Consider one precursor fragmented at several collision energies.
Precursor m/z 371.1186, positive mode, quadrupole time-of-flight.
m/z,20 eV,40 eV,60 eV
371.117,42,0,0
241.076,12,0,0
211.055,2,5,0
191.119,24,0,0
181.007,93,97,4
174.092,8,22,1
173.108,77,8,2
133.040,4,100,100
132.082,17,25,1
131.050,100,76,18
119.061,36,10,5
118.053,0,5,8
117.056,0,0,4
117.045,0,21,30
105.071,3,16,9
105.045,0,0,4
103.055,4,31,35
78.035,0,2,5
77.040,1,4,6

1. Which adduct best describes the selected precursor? [M+H]+
2. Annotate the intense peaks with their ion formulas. 191.119 C11H15N2O+; 181.007 C7H5N2O2S+; 174.092 C11H12NO+; 173.108 C11H13N2+; 132.082 C9H10N+; 131.050 C9H7O+; 119.061 C7H7N2+; 117.045 C7H5N2+
3. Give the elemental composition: C18H18N4O3S
4. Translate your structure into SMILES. O=C1CC(c2ccccc2)N(S(=O)(=O)c2c[nH]c3ncccc23)CCN1
5. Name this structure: 7-phenyl-1-{1H-pyrrolo[2,3-b]pyridine-3-sulfonyl}-1,4-diazepan-5-one
